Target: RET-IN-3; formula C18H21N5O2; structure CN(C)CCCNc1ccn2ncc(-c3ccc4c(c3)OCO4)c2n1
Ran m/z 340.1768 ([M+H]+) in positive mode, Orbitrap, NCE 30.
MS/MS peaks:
high: 295.1198 [C16H15N4O2+]
mid: 86.0962 [C5H12N+] 267.0883 [C14H11N4O2+]
